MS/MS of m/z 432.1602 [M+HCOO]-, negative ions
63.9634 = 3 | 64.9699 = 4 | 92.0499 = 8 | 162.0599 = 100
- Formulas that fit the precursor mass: C20H25N3O3S (+0.9 ppm), C12H24ClF6N5 (-1.2 ppm), C17H23F6NO2 (-3.4 ppm), C17H35Cl2NS2 (+8.3 ppm); 94 CHNOPSFCl formulas within 10 ppm
- Formula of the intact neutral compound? C20H25N3O3S
- The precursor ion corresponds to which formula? C21H26N3O5S-
- Product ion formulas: 162.0599 C6H12NO2S-, 92.0499 C6H6N-, 64.9699 HO2S-, 63.9634 O2S-
- SMILES: O=C(NCCc1ccccn1)c1cccc(S(=O)(=O)N2CCCCCC2)c1
- Compound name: 3-(azepane-1-sulfonyl)-N-[2-(pyridin-2-yl)ethyl]benzamide
- Which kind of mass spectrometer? Bruker timsTOF Pro 2
- CE: 60 eV
- CCS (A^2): 198.9
